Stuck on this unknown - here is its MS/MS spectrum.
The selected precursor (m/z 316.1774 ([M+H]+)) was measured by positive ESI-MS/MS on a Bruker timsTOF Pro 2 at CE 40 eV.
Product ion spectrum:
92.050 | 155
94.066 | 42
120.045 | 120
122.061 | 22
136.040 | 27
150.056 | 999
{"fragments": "150.056 C8H8NO2+, 120.045 C7H6NO+, 92.050 C6H6N+", "formula": "C16H21N5O2", "groups": "amide, methoxy, pyridine, piperidine", "smiles": "O(C)c1nc(C)ccc1C(=O)N1CCCC(Cn2ccnn2)C1"}
